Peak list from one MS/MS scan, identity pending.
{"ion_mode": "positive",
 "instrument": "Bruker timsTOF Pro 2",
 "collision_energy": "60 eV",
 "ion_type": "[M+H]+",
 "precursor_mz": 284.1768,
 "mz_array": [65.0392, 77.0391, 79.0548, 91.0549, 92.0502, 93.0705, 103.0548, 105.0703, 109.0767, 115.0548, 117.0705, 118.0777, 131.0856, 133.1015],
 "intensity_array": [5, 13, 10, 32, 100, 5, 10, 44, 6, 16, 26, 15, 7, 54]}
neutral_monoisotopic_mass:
283.1685
Precursor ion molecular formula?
C17H22N3O+
Main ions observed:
133.1015 C10H13+, 118.0777 C9H10+, 117.0705 C9H9+, 115.0548 C9H7+, 105.0703 C8H9+, 92.0502 C6H6N+, 91.0549 C7H7+, 77.0391 C6H5+
What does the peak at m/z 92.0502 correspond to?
C6H6N+
If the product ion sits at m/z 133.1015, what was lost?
C7H9N3O
Can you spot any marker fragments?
91.0549 = benzyl/tropylium, 77.0391 = phenyl
Top-ranked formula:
C17H21N3O
What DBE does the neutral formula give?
9
Notes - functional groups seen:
urea, benzene ring, pyridine
What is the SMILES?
Cc1cc(C)c(CNC(=O)NCc2ccccn2)c(C)c1
